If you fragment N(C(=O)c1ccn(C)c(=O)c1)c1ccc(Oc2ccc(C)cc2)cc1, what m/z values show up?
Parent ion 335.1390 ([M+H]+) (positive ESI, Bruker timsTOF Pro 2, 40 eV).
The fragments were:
m/z: 80.0501 | I: 233 / m/z: 108.0452 | I: 365 / m/z: 109.0526 | I: 1000 / m/z: 136.0398 | I: 704 / m/z: 227.0822 | I: 635 / m/z: 229.0980 | I: 533 / m/z: 335.1398 | I: 228
Ion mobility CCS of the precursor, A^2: 191.1
